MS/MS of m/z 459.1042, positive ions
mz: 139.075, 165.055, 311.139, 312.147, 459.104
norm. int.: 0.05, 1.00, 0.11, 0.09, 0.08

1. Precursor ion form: [M+H]+
2. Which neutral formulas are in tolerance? C22H22N2O5S2 (-0.2 ppm), C17H22F4N2O4S2 (+2.6 ppm), C14H27Cl2F2N2O6P (+3.8 ppm); 198 CHNOPSFCl formulas within 5 ppm
3. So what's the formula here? C22H22N2O5S2
4. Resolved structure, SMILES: C1CCN(S(=O)(=O)c2cccs2)c2cc(NC(=O)c3ccc(OC)cc3OC)ccc21
5. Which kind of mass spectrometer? Orbitrap ID-X
6. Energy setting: NCE 30
